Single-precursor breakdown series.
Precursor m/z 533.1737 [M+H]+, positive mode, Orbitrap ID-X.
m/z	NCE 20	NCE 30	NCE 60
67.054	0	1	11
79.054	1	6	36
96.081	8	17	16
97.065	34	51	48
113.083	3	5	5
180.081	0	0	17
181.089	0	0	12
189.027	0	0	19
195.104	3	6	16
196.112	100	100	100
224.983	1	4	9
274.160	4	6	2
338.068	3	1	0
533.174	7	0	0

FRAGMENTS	196.112 C14H14N+, 180.081 C13H10N+, 97.065 C6H9O+, 96.081 C6H10N+, 79.054 C6H7+, 67.054 C5H7+
FORMULA	C27H27F3N2O4S
SMILES	O=S(=O)(NC1CCCC(N2c3ccccc3CCc3ccccc32)C1O)c1ccc(OC(F)(F)F)cc1
NAME	SMAP-2
